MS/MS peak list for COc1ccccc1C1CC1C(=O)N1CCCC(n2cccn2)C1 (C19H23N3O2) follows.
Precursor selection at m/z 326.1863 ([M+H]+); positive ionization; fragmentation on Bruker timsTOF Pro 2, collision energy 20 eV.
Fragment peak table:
326.1868 , 100
175.0759 , 75
152.1188 , 60
258.1493 , 24
84.0813 , 20
147.0807 , 7
160.0526 , 7
178.0978 , 4
CCS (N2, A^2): 179.7
